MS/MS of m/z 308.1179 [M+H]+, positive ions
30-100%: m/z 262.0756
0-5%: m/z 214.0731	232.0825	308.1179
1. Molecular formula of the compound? C13H17N5O2S
2. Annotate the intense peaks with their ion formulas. 262.0756 C11H12N5OS+
3. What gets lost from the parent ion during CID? C2H6O (ethanol) to 262.0756
4. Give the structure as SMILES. CCOC(=O)c1cnc(SC)nc1Nc1cc(C)nn1C
5. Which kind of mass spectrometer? Orbitrap ID-X
6. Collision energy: NCE 30
